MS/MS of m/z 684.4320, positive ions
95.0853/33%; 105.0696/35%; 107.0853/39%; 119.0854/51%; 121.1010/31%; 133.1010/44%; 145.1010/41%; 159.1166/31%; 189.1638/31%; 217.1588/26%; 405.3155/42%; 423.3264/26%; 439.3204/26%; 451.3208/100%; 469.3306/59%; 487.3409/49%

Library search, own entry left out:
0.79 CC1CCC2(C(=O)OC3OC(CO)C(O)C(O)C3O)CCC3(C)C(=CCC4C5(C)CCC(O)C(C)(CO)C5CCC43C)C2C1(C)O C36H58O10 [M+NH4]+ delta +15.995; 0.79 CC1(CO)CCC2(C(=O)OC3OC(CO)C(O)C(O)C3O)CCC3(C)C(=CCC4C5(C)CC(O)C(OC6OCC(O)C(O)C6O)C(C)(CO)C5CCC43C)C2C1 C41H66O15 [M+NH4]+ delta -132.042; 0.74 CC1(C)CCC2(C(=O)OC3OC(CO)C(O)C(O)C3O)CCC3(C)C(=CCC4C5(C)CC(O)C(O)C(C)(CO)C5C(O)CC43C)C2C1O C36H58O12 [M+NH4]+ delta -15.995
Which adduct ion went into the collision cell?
[M+NH4]+
Neutral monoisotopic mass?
666.3979
Formula:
C36H58O11
Peak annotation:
487.3409 C30H47O5+; 469.3306 C30H45O4+; 451.3208 C30H43O3+; 133.1010 C10H13+; 119.0854 C9H11+
What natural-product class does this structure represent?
Terpenoids > Triterpenoids > Oleanane triterpenoids
Give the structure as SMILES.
CC1(C)CCC2(C(=O)OC3OC(CO)C(O)C(O)C3O)CCC3(C)C(=CCC4C5(C)CC(O)C(O)C(C)(CO)C5C(O)CC43C)C2C1
Identify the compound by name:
chebuloside II
Instrument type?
Orbitrap ID-X, MSn scans merged into one pseudo-MS2
Energy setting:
NCE 15/20/40/60 merged
